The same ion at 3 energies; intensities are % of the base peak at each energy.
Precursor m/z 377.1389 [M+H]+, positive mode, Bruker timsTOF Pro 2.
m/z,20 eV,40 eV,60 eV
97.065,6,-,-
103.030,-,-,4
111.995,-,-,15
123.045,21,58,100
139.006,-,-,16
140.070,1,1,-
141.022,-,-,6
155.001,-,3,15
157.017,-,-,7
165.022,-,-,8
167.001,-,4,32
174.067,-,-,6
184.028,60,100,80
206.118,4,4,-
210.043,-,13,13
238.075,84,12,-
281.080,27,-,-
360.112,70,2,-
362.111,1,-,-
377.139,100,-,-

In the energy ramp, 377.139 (C18H22ClN4O3+) starts as the base peak and 123.045 (C7H7O2+) ends as it.
fragments: 360.112 C18H19ClN3O3+; 281.080 C12H14ClN4O2+; 238.075 C11H13ClN3O+; 210.043 C9H9ClN3O+; 184.028 C7H7ClN3O+; 167.001 C7H4ClN2O+; 155.001 C6H4ClN2O+; 139.006 C6H4ClN2+
formula: C18H21ClN4O3
smiles: Cc1cc(C)c(C(=O)NC2CCN(c3ncc(C(N)=O)cc3Cl)CC2)o1
name: 5-chloro-6-[4-(3,5-dimethylfuran-2-amido)piperidin-1-yl]pyridine-3-carboxamide
